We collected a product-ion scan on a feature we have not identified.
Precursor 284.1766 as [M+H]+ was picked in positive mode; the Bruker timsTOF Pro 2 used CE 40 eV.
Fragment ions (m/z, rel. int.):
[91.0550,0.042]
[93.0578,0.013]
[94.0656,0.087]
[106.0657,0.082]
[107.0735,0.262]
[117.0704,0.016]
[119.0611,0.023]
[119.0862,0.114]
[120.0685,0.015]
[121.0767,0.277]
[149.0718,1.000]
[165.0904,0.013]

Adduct [M+H]+ -> M = 284.1766 - 1.0073 = 283.1693 Da
Mass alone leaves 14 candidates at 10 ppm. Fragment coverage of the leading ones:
C14H22FN3O2 -1.0 ppm, 100%
C17H21N3O +3.0 ppm, 100%
C7H19F2N9O +4.5 ppm, 74%
C14H25N3OS -8.9 ppm, 100%
Coverage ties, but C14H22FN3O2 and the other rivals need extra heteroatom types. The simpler C17H21N3O is right (+3.0 ppm; RDBE 9).
Candidate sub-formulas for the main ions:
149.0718 C8H9N2O+, loss of C9H13N
121.0767 C7H9N2+, loss of C10H13NO
119.0862 C9H11+, loss of C8H11N3O
107.0735 C7H9N+, loss of C10H13N2O
106.0657 C7H8N+, loss of C10H14N2O
94.0656 C6H8N+, loss of C11H14N2O
91.0550 C7H7+, loss of C10H15N3O; benzyl/tropylium
Fragment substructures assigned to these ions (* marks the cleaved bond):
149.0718 *C(=O)NCc1ccncc1C
121.0767 *NCc1ccncc1C
119.0862 *Cc1ccc(CC)cc1
107.0735 *Cc1ccncc1C
Which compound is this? 3-[(4-ethylphenyl)methyl]-1-[(3-methylpyridin-4-yl)methyl]urea, C17H21N3O, SMILES CCc1ccc(CNC(=O)NCc2ccncc2C)cc1.
